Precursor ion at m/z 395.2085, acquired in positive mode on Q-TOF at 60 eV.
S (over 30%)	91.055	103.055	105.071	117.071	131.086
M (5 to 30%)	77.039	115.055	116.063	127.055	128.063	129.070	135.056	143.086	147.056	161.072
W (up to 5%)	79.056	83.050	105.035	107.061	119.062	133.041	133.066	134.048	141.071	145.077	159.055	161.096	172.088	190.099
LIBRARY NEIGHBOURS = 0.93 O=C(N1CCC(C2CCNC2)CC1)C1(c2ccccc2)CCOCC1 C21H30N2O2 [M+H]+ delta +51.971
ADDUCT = [M+H]+
FORMULA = C22H26N4O3
RDBE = 12
SMILES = NC(=O)c1cccnc1N1CCN(C(=O)C2(c3ccccc3)CCOCC2)CC1
